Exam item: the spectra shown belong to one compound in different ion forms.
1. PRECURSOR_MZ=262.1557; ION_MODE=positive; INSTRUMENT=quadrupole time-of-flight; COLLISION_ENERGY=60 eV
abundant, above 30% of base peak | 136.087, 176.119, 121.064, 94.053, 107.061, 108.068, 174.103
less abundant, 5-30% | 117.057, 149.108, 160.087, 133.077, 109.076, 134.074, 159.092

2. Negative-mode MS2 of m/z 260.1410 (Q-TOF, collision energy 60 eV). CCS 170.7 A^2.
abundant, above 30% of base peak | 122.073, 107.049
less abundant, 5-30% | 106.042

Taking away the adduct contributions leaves 261.1484 from 262.1557 as [M+H]+; 261.1483 from 260.1410 as [M-H]-.
Q: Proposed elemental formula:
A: C14H19N3O2
Q: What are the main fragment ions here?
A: from the [M-H]- precursor, 122.073 C6H8N3-; 107.049 C7H7O-; 106.042 C5H4N3-
Q: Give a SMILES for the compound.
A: n1cnc(CC)cc1N1CC(C(=O)O)C(C2CC2)C1
